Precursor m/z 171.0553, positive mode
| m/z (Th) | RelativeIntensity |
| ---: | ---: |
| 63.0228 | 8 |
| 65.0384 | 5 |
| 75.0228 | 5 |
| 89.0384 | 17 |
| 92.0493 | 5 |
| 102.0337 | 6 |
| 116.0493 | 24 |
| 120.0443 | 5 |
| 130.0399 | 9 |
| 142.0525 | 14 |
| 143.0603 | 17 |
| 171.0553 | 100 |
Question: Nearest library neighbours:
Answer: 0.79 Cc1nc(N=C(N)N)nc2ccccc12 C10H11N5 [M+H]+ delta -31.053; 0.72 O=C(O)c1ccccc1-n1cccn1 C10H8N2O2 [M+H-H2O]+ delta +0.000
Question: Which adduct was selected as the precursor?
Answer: [M+H-H2O]+
Question: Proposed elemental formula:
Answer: C10H8N2O2
Question: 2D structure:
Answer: O=C(O)c1ccccc1-c1ncc[nH]1
Question: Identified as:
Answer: 2-(1H-imidazol-2-yl)benzoic acid
Question: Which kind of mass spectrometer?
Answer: Orbitrap ID-X, MSn scans merged into one pseudo-MS2
Question: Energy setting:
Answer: NCE 20/40/60 merged
